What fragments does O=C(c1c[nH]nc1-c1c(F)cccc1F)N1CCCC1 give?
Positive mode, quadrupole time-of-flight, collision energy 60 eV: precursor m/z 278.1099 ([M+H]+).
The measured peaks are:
101.020 132
125.020 278
132.025 219
140.031 141
151.036 651
152.032 999
180.027 589
207.038 440 C10H5F2N2O+
